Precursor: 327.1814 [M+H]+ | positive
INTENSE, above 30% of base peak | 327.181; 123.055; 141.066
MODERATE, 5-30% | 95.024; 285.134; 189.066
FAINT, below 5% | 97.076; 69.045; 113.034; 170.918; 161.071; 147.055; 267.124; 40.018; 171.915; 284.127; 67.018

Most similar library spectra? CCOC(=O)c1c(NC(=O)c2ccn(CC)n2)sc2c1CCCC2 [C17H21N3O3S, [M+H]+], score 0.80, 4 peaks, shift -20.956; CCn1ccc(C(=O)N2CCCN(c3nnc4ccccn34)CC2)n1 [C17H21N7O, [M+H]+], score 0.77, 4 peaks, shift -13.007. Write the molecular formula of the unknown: C18H22N4O2. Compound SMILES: CCCN1C(=O)CCc2cc(NC(=O)c3ccn(CC)n3)ccc21. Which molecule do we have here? 1-ETHYL-N-(2-OXO-1-PROPYL-1,2,3,4-TETRAHYDROQUINOLIN-6-YL)-1H-PYRAZOLE-3-CARBOXAMIDE. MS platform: Orbitrap ID-X, MSn scans merged into one pseudo-MS2. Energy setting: stepped or merged NCE 15/20/40/60.
